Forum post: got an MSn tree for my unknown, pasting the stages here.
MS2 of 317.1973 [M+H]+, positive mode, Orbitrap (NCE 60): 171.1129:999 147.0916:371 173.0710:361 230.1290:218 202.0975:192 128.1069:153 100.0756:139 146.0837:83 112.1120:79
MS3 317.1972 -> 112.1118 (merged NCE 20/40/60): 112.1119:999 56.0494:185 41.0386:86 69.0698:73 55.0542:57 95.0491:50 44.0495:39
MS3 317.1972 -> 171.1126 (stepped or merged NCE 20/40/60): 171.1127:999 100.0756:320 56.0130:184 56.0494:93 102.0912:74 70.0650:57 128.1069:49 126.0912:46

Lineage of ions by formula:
C17H25N4O2+ -(C10H11N3O2)-> C7H14N+
C17H25N4O2+ -(C9H10N2)-> C8H15N2O2+
Q: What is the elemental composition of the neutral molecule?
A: C17H24N4O2
Q: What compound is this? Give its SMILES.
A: Cn1cc(NC(=O)NCCCN2CCOCC2)c2ccccc21
